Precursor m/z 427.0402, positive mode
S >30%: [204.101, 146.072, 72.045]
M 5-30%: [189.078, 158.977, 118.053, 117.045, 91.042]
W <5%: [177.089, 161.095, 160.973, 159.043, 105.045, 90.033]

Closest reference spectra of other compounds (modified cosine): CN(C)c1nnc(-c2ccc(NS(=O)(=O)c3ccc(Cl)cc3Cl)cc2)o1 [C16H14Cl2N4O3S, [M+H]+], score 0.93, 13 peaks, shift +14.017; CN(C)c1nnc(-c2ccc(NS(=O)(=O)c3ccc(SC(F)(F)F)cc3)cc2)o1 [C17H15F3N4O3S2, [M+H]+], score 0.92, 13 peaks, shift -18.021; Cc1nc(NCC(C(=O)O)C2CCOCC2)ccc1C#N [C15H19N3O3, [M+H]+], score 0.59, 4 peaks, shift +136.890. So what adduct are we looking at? [M+H]+. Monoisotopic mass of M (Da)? 426.0320. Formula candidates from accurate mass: C17H18ClF3O3S2 (-2.1 ppm), C17H16Cl2N4O3S (+2.1 ppm), C13H15Cl2F2N6O2P (-2.3 ppm), C16H10F4N6S2 (-3.6 ppm); 330 CHNOPSFCl formulas within 10 ppm. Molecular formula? C17H16Cl2N4O3S. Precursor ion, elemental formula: C17H17Cl2N4O3S+. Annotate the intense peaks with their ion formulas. 158.977 C7H5Cl2+; 146.072 C8H8N3+; 118.053 C7H6N2+; 117.045 C7H5N2+; 91.042 C6H5N+. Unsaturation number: 11. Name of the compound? 3,5-dichloro-N-{4-[5-(dimethylamino)-1,3,4-oxadiazol-2-yl]phenyl}-4-methylbenzene-1-sulfonamide. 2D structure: Cc1c(Cl)cc(S(=O)(=O)Nc2ccc(-c3nnc(N(C)C)o3)cc2)cc1Cl. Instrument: Bruker timsTOF Pro 2. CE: 60 eV. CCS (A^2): 207.0.
